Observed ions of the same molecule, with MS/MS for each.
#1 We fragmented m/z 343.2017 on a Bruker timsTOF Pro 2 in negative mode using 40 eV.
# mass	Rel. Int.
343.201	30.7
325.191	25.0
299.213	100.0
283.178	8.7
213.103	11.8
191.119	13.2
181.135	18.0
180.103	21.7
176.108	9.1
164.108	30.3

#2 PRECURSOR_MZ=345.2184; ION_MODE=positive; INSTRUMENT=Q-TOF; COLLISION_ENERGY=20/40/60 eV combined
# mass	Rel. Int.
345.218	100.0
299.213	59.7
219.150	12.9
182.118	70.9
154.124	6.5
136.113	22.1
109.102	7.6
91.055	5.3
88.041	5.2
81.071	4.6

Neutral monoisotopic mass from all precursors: 344.2090 from 343.2017 as [M-H]-; 344.2111 from 345.2184 as [M+H]+.
Question: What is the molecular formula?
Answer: C20H28N2O3
Question: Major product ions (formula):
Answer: from the [M-H]- precursor, 325.191 C20H25N2O2-; 299.213 C19H27N2O-; 181.135 C10H17N2O-; 180.103 C10H14NO2-; 164.108 C10H14NO-
Question: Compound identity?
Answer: 1-{[(3-phenylpropyl)carbamoyl]methyl}-octahydro-1H-indole-2-carboxylic acid
Question: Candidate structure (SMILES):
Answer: c1ccccc1CCCNC(=O)CN1C(C(=O)O)CC2CCCCC21
